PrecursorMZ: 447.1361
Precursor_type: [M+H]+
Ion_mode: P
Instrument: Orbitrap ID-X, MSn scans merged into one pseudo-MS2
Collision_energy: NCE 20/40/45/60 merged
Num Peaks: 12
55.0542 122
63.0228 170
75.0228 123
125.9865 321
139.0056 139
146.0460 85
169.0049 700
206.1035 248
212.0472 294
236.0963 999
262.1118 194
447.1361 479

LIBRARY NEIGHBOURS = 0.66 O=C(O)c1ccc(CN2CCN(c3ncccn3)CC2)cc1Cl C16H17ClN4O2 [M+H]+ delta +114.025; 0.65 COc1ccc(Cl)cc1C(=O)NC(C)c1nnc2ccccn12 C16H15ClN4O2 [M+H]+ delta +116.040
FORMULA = C20H23ClN6O2S
FRAGMENTS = 236.0963 C10H14N5S+; 212.0472 C10H11ClNO2+; 169.0049 C8H6ClO2+
SMILES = COc1ccc(Cl)cc1C(=O)NCCn1ncc2c(N3CCCC3)nc(SC)nc21
